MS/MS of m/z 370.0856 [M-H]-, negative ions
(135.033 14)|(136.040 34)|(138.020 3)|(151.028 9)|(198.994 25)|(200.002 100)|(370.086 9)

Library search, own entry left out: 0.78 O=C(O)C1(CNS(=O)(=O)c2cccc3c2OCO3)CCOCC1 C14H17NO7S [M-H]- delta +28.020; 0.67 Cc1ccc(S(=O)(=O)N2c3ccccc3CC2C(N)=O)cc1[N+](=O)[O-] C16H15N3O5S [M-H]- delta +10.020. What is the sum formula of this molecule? C18H17N3O4S. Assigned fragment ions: 200.002 C7H6NO4S-; 198.994 C7H5NO4S-; 136.040 C7H6NO2-. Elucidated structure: NC(=O)c1cc(S(=O)(=O)Nc2ccc3cc(C4CC4)[nH]c3c2)ccc1O. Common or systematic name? CD73-IN-1. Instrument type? Orbitrap ID-X. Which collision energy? NCE 30.
